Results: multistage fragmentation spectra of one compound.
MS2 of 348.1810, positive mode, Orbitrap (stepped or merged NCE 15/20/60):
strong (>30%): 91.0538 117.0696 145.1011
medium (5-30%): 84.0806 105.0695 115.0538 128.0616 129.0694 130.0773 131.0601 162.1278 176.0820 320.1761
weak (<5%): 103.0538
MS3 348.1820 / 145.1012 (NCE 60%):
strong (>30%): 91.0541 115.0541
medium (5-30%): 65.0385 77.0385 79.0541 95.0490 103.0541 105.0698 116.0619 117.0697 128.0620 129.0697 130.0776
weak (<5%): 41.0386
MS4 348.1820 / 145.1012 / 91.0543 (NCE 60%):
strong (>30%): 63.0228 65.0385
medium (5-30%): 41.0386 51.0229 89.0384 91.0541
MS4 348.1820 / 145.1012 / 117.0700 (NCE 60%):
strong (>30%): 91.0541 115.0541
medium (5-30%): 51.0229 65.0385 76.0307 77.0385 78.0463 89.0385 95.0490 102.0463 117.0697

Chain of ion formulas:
C20H22N5O+, minus C9H9N5O gives C11H13+, minus C4H6 gives C7H7+
C20H22N5O+, minus C9H9N5O gives C11H13+, minus C2H4 gives C9H9+
- What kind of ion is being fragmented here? [M+H]+
- Molecular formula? C20H21N5O
- Which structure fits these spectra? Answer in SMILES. CC1(c2ccccc2)CC(NC(=O)Cc2ccc(-n3cnnn3)cc2)C1
